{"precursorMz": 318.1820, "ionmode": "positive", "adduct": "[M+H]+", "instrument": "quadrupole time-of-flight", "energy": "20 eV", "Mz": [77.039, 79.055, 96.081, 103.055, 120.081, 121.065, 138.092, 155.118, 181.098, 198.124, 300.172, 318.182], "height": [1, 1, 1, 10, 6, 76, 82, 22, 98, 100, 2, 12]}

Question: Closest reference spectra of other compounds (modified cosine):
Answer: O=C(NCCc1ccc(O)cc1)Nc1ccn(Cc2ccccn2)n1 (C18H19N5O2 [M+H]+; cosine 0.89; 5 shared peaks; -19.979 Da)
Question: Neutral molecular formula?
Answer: C17H23N3O3
Question: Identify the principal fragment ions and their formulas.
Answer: 198.124 C9H16N3O2+; 181.098 C9H13N2O2+; 138.092 C8H12NO+
Question: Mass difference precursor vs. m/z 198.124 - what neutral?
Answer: C8H8O
Question: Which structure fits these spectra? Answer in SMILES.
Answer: Cc1noc(C)c1C(C)CNC(=O)NC(CO)c1ccccc1
Question: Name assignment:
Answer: 3-[2-(3,5-dimethyl-1,2-oxazol-4-yl)propyl]-1-[(1S)-2-hydroxy-1-phenylethyl]urea
